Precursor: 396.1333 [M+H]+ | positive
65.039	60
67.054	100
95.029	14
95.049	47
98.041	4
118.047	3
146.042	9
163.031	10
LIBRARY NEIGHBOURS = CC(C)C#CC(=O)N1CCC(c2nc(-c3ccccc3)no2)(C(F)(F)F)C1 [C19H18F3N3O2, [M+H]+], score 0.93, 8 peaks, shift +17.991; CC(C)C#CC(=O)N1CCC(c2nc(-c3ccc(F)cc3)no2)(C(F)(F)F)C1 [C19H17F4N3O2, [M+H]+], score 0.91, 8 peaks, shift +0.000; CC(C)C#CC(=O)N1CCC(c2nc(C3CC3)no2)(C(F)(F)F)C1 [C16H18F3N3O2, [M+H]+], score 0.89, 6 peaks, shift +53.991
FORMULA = C19H17F4N3O2
RDBE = 11
GROUPS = amide; benzene ring; pyrrolidine; trifluoromethyl; aryl fluoride; alkyne
SMILES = CC(C)C#CC(=O)N1CCC(c2nc(-c3cccc(F)c3)no2)(C(F)(F)F)C1
INSTRUMENT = Bruker timsTOF Pro 2
COLLISION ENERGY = 60 eV
CCS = 192.7
